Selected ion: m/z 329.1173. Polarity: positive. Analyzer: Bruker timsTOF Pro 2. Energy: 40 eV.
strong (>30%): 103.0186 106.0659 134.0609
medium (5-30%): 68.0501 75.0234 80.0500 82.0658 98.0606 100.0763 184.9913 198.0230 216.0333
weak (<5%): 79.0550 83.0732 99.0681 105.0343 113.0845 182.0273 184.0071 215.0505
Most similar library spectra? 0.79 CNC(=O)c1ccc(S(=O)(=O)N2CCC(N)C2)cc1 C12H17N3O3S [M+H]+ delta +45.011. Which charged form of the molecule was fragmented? [M+H]+. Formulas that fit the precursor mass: C14H17F5O3 (+0.7 ppm), C14H20N2O5S (+2.2 ppm), C15H21FN2OS2 (+6.4 ppm); 66 CHNOPSFCl formulas within 10 ppm. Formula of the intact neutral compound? C14H20N2O5S. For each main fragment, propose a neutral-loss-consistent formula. 134.0609 C8H8NO+; 106.0659 C7H8N+; 103.0186 C7H3O+; 100.0763 C5H10NO+; 82.0658 C5H8N+. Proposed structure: c1cc(S(=O)(=O)N2CC(OC)CC2CO)ccc1C(=O)NC. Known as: 4-{[(2S,4R)-2-(hydroxymethyl)-4-methoxypyrrolidin-1-yl]sulfonyl}-N-methylbenzamide.
